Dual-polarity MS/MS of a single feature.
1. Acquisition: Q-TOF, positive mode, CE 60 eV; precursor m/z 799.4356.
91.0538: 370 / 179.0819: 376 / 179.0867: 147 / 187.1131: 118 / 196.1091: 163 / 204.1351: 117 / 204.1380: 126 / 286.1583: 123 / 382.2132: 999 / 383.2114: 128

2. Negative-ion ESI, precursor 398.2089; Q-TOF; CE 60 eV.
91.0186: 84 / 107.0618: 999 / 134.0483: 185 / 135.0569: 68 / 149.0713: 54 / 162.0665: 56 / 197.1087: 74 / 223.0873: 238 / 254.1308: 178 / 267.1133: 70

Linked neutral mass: 399.2142 from 799.4356 as [2M+H]+, 399.2162 from 398.2089 as [M-H]-
{"formula": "C22H29N3O4", "fragments": "from the [2M+H]+ precursor, 382.2132 C22H28N3O3+; 204.1380 C13H18NO+; 196.1091 C9H14N3O2+; 179.0819 C9H11N2O2+; 91.0538 C7H7+", "smiles": "CC1Cc2c(C(=O)N(Cc3ccccc3)CC3(O)CCOCC3)n[nH]c2C(C)O1"}
